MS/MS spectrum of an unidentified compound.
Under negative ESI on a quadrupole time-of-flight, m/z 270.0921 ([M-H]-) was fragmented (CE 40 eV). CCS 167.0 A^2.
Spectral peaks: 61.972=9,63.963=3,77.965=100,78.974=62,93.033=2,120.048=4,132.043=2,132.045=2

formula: C11H17N3O3S
groups: methoxy; aniline nitrogen; sulfonamide; benzene ring; piperazine
name: 4-(3-methoxyphenyl)piperazine-1-sulfonamide
smiles: COc1cccc(N2CCN(S(N)(=O)=O)CC2)c1
